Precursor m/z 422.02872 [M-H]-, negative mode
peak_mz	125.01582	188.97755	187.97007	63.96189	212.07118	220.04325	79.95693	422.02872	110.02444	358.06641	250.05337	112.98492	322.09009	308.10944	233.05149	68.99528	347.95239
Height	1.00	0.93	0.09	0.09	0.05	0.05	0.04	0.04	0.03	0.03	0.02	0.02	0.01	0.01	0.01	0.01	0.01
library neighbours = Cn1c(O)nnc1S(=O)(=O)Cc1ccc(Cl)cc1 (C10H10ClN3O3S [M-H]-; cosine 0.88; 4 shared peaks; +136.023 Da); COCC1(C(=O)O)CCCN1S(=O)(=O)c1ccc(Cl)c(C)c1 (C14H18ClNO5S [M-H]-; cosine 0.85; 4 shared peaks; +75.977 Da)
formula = C19H18ClNO4S2
smiles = O=C(NCCc1cccs1)c1ccc(CS(=O)(=O)Cc2ccccc2Cl)o1
instrument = Orbitrap ID-X
collision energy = stepped or merged NCE 20/30/60
